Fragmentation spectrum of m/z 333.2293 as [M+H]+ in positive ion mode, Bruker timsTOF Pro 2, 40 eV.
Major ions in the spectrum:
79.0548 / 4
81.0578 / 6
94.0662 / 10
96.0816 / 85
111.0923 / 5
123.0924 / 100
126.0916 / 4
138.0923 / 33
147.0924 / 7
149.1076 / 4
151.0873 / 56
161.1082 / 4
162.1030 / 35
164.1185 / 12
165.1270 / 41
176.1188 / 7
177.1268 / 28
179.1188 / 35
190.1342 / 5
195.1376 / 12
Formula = C18H28N4O2
Smiles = Cc1nn(C)c(C)c1C1OCCC1NCc1ncc(C(C)(C)C)o1
